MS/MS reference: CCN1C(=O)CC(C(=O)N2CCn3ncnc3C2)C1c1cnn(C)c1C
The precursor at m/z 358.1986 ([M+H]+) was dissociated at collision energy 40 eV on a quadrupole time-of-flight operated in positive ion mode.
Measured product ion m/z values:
Product m/z  abundance    Annotation
135.092      100          C8H11N2+
206.129      85           C11H16N3O+
161.071      80           C9H9N2O+
163.087      54           C9H11N2O+
152.119      35           C8H14N3+
234.124      34           C12H16N3O2+
109.076      32           C6H9N2+
133.076      28           C8H9N2+
149.072      26           C8H9N2O+
151.062      20           C6H7N4O+
138.055      9            C7H8NO2+
262.130      7            C12H16N5O2+
